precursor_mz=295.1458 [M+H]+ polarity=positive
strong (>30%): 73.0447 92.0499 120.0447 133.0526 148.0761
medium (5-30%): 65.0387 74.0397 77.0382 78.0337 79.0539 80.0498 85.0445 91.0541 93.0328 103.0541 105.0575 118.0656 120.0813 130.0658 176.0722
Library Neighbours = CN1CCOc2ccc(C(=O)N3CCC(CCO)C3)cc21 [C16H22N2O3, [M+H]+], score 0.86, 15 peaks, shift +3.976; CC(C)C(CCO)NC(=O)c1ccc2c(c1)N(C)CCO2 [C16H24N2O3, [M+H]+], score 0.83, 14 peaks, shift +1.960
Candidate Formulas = C15H19FN2O3 (+1.9 ppm), C10H19F5N2O2 (+6.3 ppm), C8H22N8S2 (-8.0 ppm); 25 CHNOPSFCl formulas within 10 ppm
Formula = C15H19FN2O3
Precursor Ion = C15H20FN2O3+
Fragments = 148.0761 C9H10NO+, 120.0447 C7H6NO+, 73.0447 C4H6F+
Diagnostic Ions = 77.0382 = phenyl
Groups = amide, alcohol, aniline nitrogen, benzene ring, pyrrolidine
Smiles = N1(C)CCOc2ccc(C(=O)N3CCC(F)(CO)C3)cc21
Instrument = Bruker timsTOF Pro 2
Collision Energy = 60 eV
Ccs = 167.8
